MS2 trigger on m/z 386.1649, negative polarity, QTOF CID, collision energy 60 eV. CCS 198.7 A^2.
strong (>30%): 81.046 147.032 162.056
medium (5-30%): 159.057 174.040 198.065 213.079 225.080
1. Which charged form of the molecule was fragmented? [M-H]-
2. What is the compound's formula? C19H25N5O2S
3. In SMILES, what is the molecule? COc1cc(OC)cc(C(Nc2nc(CC(C)C)ns2)c2nccn2C)c1
4. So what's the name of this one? N-[(3,5-dimethoxyphenyl)(1-methyl-1H-imidazol-2-yl)methyl]-3-(2-methylpropyl)-1,2,4-thiadiazol-5-amine
